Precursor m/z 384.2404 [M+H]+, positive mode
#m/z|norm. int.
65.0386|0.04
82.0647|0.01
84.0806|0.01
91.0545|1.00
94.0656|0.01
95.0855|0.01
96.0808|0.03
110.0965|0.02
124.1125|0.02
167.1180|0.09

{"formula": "C21H29N5O2", "fragments": "167.1180 C9H15N2O+; 91.0545 C7H7+; 65.0386 C5H5+", "rdbe": "10", "name": "8-benzyl-N-(3-methoxy-1-methyl-1H-pyrazol-4-yl)-2,8-diazaspiro[4.5]decane-2-carboxamide", "smiles": "COc1nn(C)cc1NC(=O)N1CCC2(CCN(Cc3ccccc3)CC2)C1", "instrument": "Bruker timsTOF Pro 2", "collision_energy": "60 eV", "ccs": "205.3"}
